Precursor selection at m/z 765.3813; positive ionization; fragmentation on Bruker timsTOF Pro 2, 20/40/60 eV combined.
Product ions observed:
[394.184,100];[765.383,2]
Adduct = [2M+Na]+
Formula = C19H25N5O3
Rdbe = 10
